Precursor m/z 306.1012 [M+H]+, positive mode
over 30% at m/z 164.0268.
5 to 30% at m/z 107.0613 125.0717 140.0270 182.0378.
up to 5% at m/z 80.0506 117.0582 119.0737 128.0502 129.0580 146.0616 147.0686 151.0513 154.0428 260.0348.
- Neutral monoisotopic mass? 305.0931
- Molecular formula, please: C15H16ClN3O2
- Precursor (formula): C15H17ClN3O2+
- Peak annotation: 182.0378 C9H9ClNO+, 164.0268 C9H7ClN+, 140.0270 C7H7ClN+, 125.0717 C6H9N2O+, 107.0613 C6H7N2+
- Proposed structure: c1(C(=O)Nc2c[nH]c(=O)c(C)c2)cc(Cl)ccc1NCC
- Instrument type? Bruker timsTOF Pro 2
- Energy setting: 40 eV
- Collision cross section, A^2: 178.3
